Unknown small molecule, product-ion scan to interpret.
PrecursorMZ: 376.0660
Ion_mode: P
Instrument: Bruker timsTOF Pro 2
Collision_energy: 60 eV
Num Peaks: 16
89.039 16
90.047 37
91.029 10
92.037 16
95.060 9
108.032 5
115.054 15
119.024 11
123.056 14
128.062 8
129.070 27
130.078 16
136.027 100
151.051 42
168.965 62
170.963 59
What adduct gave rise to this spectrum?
[M+H]+
Anyone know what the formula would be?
C17H18BrN3O2
Top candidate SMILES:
COc1ncccc1NC(=O)N1CC(Cc2ccccc2Br)C1
Proper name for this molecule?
3-[(2-bromophenyl)methyl]-N-(2-methoxypyridin-3-yl)azetidine-1-carboxamide
